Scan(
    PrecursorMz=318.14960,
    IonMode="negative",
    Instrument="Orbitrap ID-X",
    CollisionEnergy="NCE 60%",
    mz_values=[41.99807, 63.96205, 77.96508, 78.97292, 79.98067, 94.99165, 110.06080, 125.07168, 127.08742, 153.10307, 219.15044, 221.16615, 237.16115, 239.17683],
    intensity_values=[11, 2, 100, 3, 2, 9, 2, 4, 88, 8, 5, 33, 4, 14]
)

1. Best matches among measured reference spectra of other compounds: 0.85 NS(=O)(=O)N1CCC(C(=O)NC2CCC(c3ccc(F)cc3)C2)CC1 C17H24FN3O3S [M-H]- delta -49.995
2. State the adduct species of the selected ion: [M-H]-
3. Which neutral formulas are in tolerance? C13H25N3O4S (+0.9 ppm), C21H21NO2 (-1.1 ppm), C13H23ClFN5O (-2.0 ppm), C16H21F4NO (+3.0 ppm), C14H18FN7O (+3.7 ppm); 15 CHNOPSFCl formulas within 5 ppm
4. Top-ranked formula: C13H25N3O4S
5. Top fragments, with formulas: 239.17683 C13H23N2O2-, 221.16615 C13H21N2O-, 127.08742 C6H11N2O-, 77.96508 NO2S-, 41.99807 CNO-
6. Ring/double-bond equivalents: 3
7. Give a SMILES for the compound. NS(=O)(=O)N1CCC(C(=O)NC2CCC(CO)CC2)CC1
